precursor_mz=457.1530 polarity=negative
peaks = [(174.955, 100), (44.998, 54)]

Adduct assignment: [M+HCOO]-. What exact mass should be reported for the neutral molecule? 412.1547. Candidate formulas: C21H21FN4O4 (+0.3 ppm), C16H24F4N4O2S (-2.0 ppm), C17H25F4N2O3P (+2.2 ppm); 83 CHNOPSFCl formulas within 5 ppm. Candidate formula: C21H21FN4O4. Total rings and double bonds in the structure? 13. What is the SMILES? CCOc1cn(-c2ccc(F)cc2)nc1C(=O)N1CCN(C(=O)c2ccco2)CC1. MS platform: Orbitrap ID-X. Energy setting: NCE 30.
